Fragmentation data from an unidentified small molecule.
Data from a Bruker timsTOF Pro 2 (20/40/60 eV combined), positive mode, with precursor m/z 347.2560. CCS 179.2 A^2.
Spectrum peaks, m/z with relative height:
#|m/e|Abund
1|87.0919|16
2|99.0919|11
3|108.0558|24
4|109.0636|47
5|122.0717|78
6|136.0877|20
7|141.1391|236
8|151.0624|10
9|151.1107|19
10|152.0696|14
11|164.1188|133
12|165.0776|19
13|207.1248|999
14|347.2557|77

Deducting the [M+H]+ adduct from the precursor gives 347.2560 - 1.0073 = 346.2487 Da.
Formula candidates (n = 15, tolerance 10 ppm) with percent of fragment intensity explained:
C18H30N6O +1.8 ppm, 100%
C18H38N2S2 +3.1 ppm, 80%
C17H34N2O5 +5.6 ppm, 79%
C22H34O3 -6.0 ppm, 20%
C18H35FN2OS +9.6 ppm, 36%
Checked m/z 164.1188 again - fits C9H14N3+ under C18H30N6O, nothing fits under C18H38N2S2.
Fragment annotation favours C18H30N6O, with a +1.8 ppm error and RDBE of 7.
Proposed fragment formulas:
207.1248 C10H15N4O+, loss of C8H16N2
164.1188 C9H14N3+, loss of C9H17N3O
141.1391 C8H17N2+, loss of C10H14N4O
122.0717 C6H8N3+, loss of C12H23N3O
The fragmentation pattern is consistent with O=C(NCCc1nnc2n1CCCCC2)N1CCN(CC2CC2)CC1, formula C18H30N6O.
